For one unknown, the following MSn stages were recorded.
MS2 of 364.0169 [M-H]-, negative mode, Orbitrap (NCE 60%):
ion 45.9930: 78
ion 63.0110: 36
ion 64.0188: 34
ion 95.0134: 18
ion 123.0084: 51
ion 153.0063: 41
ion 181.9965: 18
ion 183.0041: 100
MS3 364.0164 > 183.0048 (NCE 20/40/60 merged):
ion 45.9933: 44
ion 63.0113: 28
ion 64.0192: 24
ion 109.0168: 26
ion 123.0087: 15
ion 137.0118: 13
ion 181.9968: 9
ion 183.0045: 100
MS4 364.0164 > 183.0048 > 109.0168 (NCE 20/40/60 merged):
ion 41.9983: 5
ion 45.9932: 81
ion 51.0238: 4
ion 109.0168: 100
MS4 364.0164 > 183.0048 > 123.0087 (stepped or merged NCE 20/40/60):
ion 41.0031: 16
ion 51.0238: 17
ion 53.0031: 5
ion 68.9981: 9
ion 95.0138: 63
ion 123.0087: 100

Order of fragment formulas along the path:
C12H6N5O9- -(C6H3N3O4)-> C6H3N2O5- -(CNO3)-> C5H3NO2-
C12H6N5O9- -(C6H3N3O4)-> C6H3N2O5- -(N2O2)-> C6H3O3-
Q: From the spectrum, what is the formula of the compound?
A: C12H7N5O9
Q: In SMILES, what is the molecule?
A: O=C(NN=Cc1ccc([N+](=O)[O-])o1)c1cc([N+](=O)[O-])cc([N+](=O)[O-])c1O
Q: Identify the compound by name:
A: Nifursol
